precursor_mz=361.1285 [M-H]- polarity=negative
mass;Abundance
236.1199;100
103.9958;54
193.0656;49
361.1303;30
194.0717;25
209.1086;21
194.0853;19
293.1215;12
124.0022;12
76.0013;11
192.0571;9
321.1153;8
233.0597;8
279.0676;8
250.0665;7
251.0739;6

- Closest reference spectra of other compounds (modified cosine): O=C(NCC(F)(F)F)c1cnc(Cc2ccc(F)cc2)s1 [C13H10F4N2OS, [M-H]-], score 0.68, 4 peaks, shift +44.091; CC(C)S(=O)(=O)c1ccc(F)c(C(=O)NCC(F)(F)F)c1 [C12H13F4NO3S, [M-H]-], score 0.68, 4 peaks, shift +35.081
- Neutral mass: 362.1354
- Candidate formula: C18H17F3N4O
- For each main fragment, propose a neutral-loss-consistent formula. 321.1153 C18H14FN4O-, 236.1199 C15H14N3-, 194.0717 C12H8N3-, 192.0571 C12H6N3-, 124.0022 C3HF3NO-, 103.9958 C3F2NO-, 76.0013 C2F2N-
- Which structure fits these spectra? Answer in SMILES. C(C)(C)n1ncc2c(C(=O)NCC(F)(F)F)cc(-c3ccccc3)nc21
- MS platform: Bruker timsTOF Pro 2
- Collision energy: 40 eV
- CCS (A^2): 188.5
